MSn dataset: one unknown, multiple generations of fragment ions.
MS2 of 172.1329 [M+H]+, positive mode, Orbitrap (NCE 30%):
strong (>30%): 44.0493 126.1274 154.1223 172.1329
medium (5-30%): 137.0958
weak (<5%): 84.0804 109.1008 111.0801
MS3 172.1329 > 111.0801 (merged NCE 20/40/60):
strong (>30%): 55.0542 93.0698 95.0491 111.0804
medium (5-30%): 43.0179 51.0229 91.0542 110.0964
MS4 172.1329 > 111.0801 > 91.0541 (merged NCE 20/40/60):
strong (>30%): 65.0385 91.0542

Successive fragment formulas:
C9H18NO2+ -(C2H7NO)-> C7H11O+ -(H4O)-> C7H7+
FORMULA: C9H17NO2
SMILES: CC(C)(C(=O)O)C1CCCNC1
